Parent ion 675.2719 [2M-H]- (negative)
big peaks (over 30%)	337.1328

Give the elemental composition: C17H23ClN2O3. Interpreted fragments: 337.1328 C17H22ClN2O3-. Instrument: Bruker timsTOF Pro 2. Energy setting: 20 eV. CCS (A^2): 253.1.
